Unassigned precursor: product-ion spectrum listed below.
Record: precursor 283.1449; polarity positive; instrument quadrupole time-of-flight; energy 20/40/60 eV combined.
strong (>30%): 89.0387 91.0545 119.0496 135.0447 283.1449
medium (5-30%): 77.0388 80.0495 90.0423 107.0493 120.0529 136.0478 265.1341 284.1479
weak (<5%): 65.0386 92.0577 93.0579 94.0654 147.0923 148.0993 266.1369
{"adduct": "[M+H]+", "formula": "C17H18N2O2", "name": "{3-[2-(pyridin-4-yl)pyrrolidine-1-carbonyl]phenyl}methanol", "smiles": "O=C(c1cccc(CO)c1)N1CCCC1c1ccncc1"}
